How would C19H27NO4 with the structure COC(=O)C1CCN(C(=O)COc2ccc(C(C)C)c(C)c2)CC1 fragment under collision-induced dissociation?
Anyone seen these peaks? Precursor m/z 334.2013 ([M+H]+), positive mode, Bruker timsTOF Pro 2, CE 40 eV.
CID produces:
Intense (>30%): 142.0869 [C7H12NO2+] / 82.0653 [C5H8N+] / 156.1025 [C8H14NO2+] / 121.0653 [C8H9O+] | Moderate (5-30%): 105.0701 [C8H9+] / 144.1027 [C7H14NO2+] / 163.1125 [C11H15O+] / 113.0602 [C6H9O2+] / 112.0762 [C6H10NO+] / 133.1017 [C10H13+] / 135.0810 [C9H11O+] / 91.0547 [C7H7+]
Collision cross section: 190.9
